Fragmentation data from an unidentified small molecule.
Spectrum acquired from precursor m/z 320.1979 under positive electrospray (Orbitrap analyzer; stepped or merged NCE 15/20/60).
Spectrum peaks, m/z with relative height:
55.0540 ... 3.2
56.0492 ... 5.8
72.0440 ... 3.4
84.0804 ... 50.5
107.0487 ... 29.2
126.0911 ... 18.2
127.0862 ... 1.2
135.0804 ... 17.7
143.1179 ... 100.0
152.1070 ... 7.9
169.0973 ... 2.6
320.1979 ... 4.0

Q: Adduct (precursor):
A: [M+H]+
Q: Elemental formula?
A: C17H25N3O3
Q: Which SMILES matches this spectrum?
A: CC(=O)N1CCC(NC(=O)NC(C)Cc2ccc(O)cc2)CC1
